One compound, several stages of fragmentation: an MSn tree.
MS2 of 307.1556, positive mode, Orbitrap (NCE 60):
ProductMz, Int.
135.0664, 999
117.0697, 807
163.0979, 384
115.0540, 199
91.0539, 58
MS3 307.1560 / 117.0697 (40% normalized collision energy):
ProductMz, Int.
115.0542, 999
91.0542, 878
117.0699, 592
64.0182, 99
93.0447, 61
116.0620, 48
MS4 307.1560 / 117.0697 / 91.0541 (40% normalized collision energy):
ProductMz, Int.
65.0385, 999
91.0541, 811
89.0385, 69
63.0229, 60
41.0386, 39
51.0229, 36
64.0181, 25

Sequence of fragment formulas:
C18H19N4O+, minus C9H10N4O gives C9H9+, minus C2H2 gives C7H7+
Adduct: [M+H]+
Formula: C18H18N4O
Smiles: CCn1c(NC(=O)C2Cc3ccccc3C2)nc2cccnc21
